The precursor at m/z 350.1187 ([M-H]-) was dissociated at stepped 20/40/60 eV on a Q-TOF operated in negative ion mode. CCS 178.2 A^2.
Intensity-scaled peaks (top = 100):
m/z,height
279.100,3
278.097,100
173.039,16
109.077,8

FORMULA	C16H21N3O4S
SMILES	CCn1cc(S(=O)(=O)N(CCC(=O)O)c2ccccc2C)nc1C
